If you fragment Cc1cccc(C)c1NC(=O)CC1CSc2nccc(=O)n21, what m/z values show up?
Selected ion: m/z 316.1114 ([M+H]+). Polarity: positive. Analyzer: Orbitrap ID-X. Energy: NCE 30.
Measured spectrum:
strong (>30%): 188.107 [C12H14NO+] 195.022 [C8H7N2O2S+]
medium (5-30%): 167.027 [C7H7N2OS+]
weak (<5%): 107.060 [C6H7N2+] 108.044 148.063 [C8H8N2O+] 160.112 [C11H14N+] 179.105 316.113
